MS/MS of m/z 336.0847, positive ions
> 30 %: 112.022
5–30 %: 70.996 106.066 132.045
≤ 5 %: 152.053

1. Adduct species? [M+H]+
2. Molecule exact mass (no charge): 335.0762
3. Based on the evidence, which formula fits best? C15H17N3O2S2
4. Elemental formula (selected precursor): C15H18N3O2S2+
5. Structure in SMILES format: CSCc1ccc(NC(=O)C(=O)NCc2csc(C)n2)cc1
6. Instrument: Bruker timsTOF Pro 2
7. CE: 40 eV
